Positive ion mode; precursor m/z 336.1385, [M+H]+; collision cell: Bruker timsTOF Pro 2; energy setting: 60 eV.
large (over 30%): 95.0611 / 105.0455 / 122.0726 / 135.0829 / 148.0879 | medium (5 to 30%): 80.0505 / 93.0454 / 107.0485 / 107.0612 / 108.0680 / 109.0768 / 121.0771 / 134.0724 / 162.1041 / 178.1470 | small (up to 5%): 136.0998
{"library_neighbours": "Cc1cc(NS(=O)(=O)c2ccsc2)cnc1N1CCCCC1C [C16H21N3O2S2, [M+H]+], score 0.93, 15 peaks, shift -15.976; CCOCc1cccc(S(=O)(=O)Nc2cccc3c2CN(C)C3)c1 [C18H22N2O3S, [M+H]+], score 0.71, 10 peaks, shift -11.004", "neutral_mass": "335.1304", "formula": "C16H21N3O3S", "smiles": "n1cc(NS(=O)(=O)c2ccoc2)cc(C)c1N1CCCCC1C"}
